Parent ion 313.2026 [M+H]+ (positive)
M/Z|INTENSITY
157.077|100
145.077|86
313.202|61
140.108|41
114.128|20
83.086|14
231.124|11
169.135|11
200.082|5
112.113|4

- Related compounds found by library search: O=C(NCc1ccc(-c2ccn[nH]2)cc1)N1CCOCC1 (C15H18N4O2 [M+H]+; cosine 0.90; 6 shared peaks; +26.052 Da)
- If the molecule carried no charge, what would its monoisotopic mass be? 312.1950
- Deduce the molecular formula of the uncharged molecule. C18H24N4O
- Note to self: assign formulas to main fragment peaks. 157.077 C10H9N2+; 145.077 C9H9N2+; 140.108 C8H14NO+; 114.128 C7H16N+; 83.086 C6H11+
- Enter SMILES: CN(C(=O)NCc1ccc(-n2cccn2)cc1)C1CCCCC1
- Compound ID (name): 3-cyclohexyl-3-methyl-1-{[4-(1H-pyrazol-1-yl)phenyl]methyl}urea
- Instrument: Bruker timsTOF Pro 2
- CE: 20 eV
- CCS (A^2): 183.6
